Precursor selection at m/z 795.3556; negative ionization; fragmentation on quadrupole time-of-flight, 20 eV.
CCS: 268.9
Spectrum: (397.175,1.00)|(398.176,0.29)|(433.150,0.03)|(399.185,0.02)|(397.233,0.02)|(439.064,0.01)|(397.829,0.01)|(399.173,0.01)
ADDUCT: [2M-H]-
FORMULA: C20H25F3N2O3
